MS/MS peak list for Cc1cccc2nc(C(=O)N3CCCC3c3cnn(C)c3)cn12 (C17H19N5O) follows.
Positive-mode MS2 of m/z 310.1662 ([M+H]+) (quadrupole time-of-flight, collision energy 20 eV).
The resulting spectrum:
strong (>30%): 135.092 159.056 228.114 310.166
weak (<5%): 176.082 188.082
CCS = 171.8
